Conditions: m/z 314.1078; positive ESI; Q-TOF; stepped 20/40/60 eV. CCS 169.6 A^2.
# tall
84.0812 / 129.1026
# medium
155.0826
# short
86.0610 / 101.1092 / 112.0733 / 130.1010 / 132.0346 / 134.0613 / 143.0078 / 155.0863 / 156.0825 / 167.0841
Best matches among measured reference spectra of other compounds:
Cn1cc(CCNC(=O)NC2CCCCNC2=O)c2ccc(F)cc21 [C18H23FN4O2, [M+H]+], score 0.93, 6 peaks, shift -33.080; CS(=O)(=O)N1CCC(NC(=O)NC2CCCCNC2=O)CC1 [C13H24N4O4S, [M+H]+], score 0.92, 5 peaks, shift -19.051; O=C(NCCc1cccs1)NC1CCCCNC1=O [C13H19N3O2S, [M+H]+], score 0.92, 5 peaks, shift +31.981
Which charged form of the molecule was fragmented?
[M+H]+
Give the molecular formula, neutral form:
C14H17ClFN3O2
Precursor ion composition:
C14H18ClFN3O2+
Which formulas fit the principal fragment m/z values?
155.0826 C7H11N2O2+; 143.0078 C7H5ClF+; 129.1026 C6H13N2O+; 84.0812 C5H10N+
SMILES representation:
C(=O)(NCc1ccc(F)c(Cl)c1)NC1CCCCNC1=O
Exam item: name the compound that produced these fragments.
3-[(3-chloro-4-fluorophenyl)methyl]-1-(2-oxoazepan-3-yl)urea
